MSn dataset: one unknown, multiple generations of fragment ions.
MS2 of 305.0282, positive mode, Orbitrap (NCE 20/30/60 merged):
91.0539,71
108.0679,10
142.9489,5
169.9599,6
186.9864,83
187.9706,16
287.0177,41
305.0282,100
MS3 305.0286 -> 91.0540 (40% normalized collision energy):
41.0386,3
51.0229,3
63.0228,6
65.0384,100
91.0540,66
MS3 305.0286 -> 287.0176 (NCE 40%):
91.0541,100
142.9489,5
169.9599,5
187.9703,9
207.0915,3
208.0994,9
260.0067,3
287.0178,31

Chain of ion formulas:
C14H14BrN2O+ -(C7H7BrN2O)-> C7H7+
C14H14BrN2O+ -(H2O)-> C14H12BrN2+
adduct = [M+H]+
formula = C14H13BrN2O
smiles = Cc1nc(NC(=O)Cc2ccccc2)ccc1Br
